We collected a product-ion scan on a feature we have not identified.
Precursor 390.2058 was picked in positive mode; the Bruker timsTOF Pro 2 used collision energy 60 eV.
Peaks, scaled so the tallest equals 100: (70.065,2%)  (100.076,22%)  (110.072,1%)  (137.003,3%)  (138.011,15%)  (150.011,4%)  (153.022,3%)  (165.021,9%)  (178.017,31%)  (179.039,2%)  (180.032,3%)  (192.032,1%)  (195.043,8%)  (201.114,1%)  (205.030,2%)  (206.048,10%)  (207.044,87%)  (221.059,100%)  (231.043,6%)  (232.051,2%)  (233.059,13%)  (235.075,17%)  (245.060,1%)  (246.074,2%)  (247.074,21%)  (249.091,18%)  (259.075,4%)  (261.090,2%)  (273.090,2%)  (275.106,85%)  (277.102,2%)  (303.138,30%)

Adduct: [M+H]+
Neutral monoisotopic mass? 389.1982
Key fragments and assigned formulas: 303.138 C16H20ClN4+; 275.106 C14H16ClN4+; 221.059 C10H10ClN4+; 207.044 C9H8ClN4+; 178.017 C8H5ClN3+
Write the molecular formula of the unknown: C20H28ClN5O
Total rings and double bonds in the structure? 9
Groups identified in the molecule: tertiary amine; benzene ring; piperidine; morpholine; aryl chloride
Molecule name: 4-{[(3S)-1-[5-(2-chlorophenyl)-4-ethyl-4H-1,2,4-triazol-3-yl]piperidin-3-yl]methyl}morpholine
Top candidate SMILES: CCn1c(-c2ccccc2Cl)nnc1N1CCCC(CN2CCOCC2)C1
